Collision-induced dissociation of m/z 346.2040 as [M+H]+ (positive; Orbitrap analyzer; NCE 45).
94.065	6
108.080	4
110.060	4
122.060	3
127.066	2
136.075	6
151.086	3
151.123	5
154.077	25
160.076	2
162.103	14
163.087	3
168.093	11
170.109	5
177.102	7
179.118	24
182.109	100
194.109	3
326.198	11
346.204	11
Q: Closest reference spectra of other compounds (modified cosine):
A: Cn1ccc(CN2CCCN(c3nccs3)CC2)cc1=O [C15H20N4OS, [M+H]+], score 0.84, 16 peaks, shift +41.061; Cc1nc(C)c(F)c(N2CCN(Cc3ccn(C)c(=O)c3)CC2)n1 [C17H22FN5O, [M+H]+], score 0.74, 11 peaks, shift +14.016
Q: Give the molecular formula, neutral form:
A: C18H24FN5O
Q: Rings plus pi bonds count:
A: 9
Q: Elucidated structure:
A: CCc1ncnc(N2CCCN(Cc3ccn(C)c(=O)c3)CC2)c1F
Q: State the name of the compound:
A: 4-{[4-(6-ethyl-5-fluoropyrimidin-4-yl)-1,4-diazepan-1-yl]methyl}-1-methyl-1,2-dihydropyridin-2-one
